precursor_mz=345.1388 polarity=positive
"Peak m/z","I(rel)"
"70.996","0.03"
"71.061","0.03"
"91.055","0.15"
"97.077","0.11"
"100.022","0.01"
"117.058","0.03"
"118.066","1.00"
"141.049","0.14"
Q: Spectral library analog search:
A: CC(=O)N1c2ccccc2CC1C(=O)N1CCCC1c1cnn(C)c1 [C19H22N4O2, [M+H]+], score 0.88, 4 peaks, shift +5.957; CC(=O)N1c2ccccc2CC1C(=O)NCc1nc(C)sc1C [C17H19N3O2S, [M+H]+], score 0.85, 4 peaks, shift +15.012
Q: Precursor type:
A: [M+H]+
Q: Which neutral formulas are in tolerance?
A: C14H21FN4O3S (-0.9 ppm), C17H20N4O2S (+2.4 ppm), C13H25FO7S (+3.0 ppm), C14H24ClF3N2S (+4.2 ppm), C11H23Cl2FN6O (+6.0 ppm); 72 CHNOPSFCl formulas within 10 ppm
Q: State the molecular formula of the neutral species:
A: C17H20N4O2S
Q: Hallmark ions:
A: 91.055 = benzyl/tropylium
Q: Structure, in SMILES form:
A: CC(=O)N1c2ccccc2CC1C(=O)NCc1csc(N(C)C)n1
Q: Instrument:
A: Bruker timsTOF Pro 2
Q: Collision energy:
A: 60 eV
Q: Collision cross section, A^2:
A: 179.0
